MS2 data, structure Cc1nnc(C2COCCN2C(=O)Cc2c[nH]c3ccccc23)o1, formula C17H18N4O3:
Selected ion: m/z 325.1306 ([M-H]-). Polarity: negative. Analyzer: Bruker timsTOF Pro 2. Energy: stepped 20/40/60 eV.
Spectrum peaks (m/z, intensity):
81.047, 77
83.025, 75
116.051, 92
128.051, 266
130.066, 595
138.068, 115
156.046, 184
174.056, 614
267.100, 20
283.118, 35
325.131, 999
CCS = 173.8
